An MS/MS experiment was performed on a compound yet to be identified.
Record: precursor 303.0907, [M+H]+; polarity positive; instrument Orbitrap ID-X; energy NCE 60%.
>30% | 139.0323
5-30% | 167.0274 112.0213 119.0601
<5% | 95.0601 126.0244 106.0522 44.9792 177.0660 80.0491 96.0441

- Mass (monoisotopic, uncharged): 302.0837
- Looking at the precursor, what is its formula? C14H15N4O2S+
- Give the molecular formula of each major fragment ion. 167.0274 C7H7N2OS+; 139.0323 C6H7N2S+; 119.0601 C7H7N2+
- Propose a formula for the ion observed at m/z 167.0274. C7H7N2OS+
- What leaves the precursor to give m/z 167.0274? C7H8N2O
- Identify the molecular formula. C14H14N4O2S
- Unsaturation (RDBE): 10
- Which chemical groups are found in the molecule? amide; urea; thioether; benzene ring
- Propose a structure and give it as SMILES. Cc1ccc(SCC(=O)NC(=O)Nc2ccccc2)nn1
- Identify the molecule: N-{[(6-methyl-3-pyridazinyl)sulfanyl]acetyl}-N'-phenylurea
